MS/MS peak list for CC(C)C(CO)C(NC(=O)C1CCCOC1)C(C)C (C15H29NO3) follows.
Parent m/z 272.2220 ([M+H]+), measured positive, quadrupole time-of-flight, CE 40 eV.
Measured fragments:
85.0658 <100>,
113.0605 <65>,
142.1599 <42>,
83.0866 <23>,
72.0823 <15>,
130.0874 <8>,
67.0549 <8>,
69.0716 <6>
CCS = 163.1
